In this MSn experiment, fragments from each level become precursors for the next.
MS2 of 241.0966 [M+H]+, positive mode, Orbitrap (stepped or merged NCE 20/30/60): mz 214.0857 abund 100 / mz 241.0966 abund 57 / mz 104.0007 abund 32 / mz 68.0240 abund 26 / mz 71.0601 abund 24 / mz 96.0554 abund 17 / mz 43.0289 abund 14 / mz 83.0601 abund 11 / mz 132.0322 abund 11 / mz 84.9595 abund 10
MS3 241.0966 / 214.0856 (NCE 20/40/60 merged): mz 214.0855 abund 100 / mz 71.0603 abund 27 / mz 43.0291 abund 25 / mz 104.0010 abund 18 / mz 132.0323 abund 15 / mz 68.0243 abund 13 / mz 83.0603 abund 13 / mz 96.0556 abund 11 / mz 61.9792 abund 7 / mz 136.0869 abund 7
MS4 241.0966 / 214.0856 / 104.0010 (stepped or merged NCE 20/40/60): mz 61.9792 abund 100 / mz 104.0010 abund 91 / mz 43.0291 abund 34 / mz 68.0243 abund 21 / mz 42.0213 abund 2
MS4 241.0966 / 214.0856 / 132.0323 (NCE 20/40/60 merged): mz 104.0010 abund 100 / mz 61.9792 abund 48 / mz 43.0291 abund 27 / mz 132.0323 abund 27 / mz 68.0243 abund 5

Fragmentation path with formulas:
C9H14ClN6+, minus CHN gives C8H13ClN5+
Q: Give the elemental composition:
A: C9H13ClN6
Q: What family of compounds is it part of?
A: Aminotriazines
Q: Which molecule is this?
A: Cyanazine
Q: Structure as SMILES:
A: CCNc1nc(Cl)nc(NC(C)(C)C#N)n1
